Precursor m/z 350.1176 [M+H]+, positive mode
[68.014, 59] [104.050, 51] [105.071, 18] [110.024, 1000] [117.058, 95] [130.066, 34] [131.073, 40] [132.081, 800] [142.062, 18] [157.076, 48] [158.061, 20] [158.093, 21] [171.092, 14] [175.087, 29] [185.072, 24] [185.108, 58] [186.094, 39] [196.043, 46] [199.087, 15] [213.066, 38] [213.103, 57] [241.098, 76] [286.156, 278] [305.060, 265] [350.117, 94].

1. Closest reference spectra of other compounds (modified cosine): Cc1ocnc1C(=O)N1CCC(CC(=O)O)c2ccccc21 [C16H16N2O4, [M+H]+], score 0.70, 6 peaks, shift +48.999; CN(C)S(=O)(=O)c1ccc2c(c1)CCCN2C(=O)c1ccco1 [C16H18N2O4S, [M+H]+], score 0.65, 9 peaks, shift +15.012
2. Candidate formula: C16H19N3O4S
3. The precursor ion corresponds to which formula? C16H20N3O4S+
4. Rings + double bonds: 9
5. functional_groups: amide, sulfonamide, benzene ring
6. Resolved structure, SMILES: Cc1ocnc1C(=O)N1CCCc2ccc(S(=O)(=O)N(C)C)cc21
7. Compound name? N,N-dimethyl-1-(5-methyl-1,3-oxazole-4-carbonyl)-1,2,3,4-tetrahydroquinoline-7-sulfonamide
8. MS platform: Bruker timsTOF Pro 2
9. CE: 20/40/60 eV combined
10. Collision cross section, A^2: 176.1
